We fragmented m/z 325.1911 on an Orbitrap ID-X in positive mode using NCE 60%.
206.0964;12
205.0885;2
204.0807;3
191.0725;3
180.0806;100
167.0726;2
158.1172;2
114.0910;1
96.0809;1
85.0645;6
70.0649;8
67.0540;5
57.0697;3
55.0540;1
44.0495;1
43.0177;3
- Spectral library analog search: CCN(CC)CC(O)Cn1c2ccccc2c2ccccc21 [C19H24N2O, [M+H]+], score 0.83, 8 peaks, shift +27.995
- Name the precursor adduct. [M+H]+
- Candidate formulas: C20H24N2O2 (+0.1 ppm), C10H22F2N8O2 (+1.4 ppm), C12H28N4O4S (+2.2 ppm), C15H25ClN6 (+2.8 ppm), C18H29O3P (-5.0 ppm); 14 CHNOPSFCl formulas within 5 ppm
- From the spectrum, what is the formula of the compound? C20H24N2O2
- MS2 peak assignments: 206.0964 C15H12N+, 180.0806 C13H10N+, 70.0649 C4H8N+
- Diagnostic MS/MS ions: 57.0697 = butyl cation
- Detected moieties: alcohol, secondary amine, benzene ring, indole
- SMILES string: OC(CNCC1CCCO1)Cn1c2ccccc2c2ccccc21
